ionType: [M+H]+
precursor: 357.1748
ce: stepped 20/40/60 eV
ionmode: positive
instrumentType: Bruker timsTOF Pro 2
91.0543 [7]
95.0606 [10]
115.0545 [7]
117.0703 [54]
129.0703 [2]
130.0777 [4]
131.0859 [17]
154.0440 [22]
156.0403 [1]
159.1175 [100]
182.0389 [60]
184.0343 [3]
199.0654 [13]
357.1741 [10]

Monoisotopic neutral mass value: 356.1671. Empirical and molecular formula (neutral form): C19H24N4OS. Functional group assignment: amide; thioether; benzene ring; pyrimidine. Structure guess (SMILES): Cc1cc(N)nc(SCC(=O)NC(C)c2ccc3c(c2)CCCC3)n1.
